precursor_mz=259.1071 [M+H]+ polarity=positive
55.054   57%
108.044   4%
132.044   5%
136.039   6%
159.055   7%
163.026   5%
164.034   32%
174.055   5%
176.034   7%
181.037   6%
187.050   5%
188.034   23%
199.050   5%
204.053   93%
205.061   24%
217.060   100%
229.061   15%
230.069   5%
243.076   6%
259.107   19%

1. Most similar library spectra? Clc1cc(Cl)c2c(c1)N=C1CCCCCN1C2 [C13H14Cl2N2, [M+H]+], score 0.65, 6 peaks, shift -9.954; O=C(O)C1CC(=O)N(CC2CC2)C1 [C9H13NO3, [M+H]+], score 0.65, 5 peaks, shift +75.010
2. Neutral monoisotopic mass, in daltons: 258.1004
3. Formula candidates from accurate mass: C10H18F3O2P (+0.7 ppm), C12H16F2N2S (-1.6 ppm), C14H14N2O3 (-2.4 ppm), C9H14F4N2O2 (+2.6 ppm); 10 CHNOPSFCl formulas within 5 ppm
4. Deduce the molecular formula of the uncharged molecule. C14H14N2O3
5. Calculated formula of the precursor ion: C14H15N2O3+
6. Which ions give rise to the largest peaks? 217.060 C11H9N2O3+, 205.061 C10H9N2O3+, 204.053 C10H8N2O3+, 188.034 C10H6NO3+, 55.054 C4H7+
7. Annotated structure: O=C(O)c1ccc2c(=O)n3c(nc2c1)CCCCC3
8. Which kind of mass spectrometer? Orbitrap ID-X
9. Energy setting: 60% (normalized)
